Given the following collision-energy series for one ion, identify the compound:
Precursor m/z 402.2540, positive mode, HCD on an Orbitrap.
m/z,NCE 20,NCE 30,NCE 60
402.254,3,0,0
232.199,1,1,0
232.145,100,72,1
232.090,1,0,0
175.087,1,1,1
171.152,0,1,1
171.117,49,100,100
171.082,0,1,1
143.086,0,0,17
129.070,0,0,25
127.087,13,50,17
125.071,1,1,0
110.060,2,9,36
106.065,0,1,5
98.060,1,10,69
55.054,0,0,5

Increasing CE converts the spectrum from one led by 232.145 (C13H18N3O+) to one led by 171.117 (C13H15+).
- Which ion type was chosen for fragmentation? [M+H]+
- Annotated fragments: 232.145 C13H18N3O+; 171.117 C13H15+; 143.086 C11H11+; 129.070 C10H9+; 127.087 C6H11N2O+; 110.060 C6H8NO+; 98.060 C5H8NO+
- Molecular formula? C26H31N3O
- Chemical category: Imidazolidines
- Tentative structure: C1CC2(CCN1C1CCC3CCCc4cccc1c43)C(=O)NCN2c1ccccc1
